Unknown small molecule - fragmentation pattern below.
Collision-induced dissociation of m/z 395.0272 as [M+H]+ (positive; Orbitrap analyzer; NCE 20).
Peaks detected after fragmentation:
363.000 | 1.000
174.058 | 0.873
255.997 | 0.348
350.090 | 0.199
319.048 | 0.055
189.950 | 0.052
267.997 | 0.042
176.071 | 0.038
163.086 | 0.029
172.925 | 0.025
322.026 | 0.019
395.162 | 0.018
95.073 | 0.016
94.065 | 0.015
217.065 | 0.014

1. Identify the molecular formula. C13H19BrN2O5S
2. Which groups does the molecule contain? amide, methoxy, sulfonamide, piperidine, furan, aryl bromide
3. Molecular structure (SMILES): c1cc(Br)oc1C(=O)NCC1(OC)CCN(S(C)(=O)=O)CC1
